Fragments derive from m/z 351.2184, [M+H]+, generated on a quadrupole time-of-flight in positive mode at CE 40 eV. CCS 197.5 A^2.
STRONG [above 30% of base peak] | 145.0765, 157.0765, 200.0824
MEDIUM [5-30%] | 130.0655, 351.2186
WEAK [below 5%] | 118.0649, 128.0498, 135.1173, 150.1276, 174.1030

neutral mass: 350.2107
precursor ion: C21H27N4O+
fragments: 200.0824 C11H10N3O+, 157.0765 C10H9N2+, 145.0765 C9H9N2+, 135.1173 C10H15+, 130.0655 C9H8N+, 128.0498 C9H6N+, 118.0649 C8H8N+
formula: C21H26N4O
rdbe: 11
groups: urea; benzene ring; pyrazole
smiles: O=C(NCc1cnn(-c2ccccc2)c1)NC1CC2CC1C1CCCC21
